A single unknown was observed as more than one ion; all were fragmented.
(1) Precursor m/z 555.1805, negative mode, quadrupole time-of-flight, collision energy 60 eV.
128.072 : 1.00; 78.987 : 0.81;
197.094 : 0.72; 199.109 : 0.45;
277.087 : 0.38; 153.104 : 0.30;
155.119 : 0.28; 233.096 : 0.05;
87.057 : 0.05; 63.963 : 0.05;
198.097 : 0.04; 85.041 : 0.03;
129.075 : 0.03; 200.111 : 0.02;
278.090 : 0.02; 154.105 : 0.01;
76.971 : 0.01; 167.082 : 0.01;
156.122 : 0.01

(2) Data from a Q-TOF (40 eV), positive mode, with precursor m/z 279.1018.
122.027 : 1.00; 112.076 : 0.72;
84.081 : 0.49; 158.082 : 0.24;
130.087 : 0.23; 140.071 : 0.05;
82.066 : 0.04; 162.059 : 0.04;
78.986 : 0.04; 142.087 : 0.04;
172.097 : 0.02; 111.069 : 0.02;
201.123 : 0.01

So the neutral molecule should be 278.0939 from 555.1805 as [2M-H]-; 278.0945 from 279.1018 as [M+H]+.
FORMULA: C10H18N2O5S
FRAGMENTS: from the [M+H]+ precursor, 158.082 C7H12NO3+, 130.087 C6H12NO2+, 122.027 C3H8NO2S+, 112.076 C6H10NO+, 84.081 C5H10N+
SMILES: CN(CC(=O)N1CCC(C)(C(=O)O)C1)S(C)(=O)=O
NAME: 3-methyl-1-[2-(N-methylmethanesulfonamido)acetyl]pyrrolidine-3-carboxylic acid
